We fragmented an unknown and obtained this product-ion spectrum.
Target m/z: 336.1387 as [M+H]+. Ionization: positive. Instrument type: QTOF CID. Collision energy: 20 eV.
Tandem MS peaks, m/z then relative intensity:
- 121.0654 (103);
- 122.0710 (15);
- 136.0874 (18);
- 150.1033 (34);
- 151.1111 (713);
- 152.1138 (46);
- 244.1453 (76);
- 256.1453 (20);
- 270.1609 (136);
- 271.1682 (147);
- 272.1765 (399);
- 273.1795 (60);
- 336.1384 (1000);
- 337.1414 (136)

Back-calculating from [M+H]+, 336.1387 - 1.0073 yields a neutral mass of 335.1314 Da.
Candidates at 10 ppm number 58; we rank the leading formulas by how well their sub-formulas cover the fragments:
C16H21N3O3S +3.2 ppm, 87%
C10H22N7O2PS +6.2 ppm, 57%
C11H16F3N7O2 -1.0 ppm, 51%
C12H20F2N5O2P -2.5 ppm, 51%
C13H20ClF2N5O -3.0 ppm, 51%
Result: C16H21N3O3S explains the most MS/MS signal at +3.2 ppm, RDBE 8.
Fragment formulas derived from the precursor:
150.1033 C8H12N3+, loss of C8H10O3S
121.0654 C8H9O+, loss of C8H13N3O2S
Substructures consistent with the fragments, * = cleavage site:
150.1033 *Cc1nnc(C2CCC2)n1C
121.0654 *Cc1cccc(OC)c1
Structure: COc1cccc(CS(=O)(=O)Cc2nnc(C3CCC3)n2C)c1 (C16H21N3O3S).
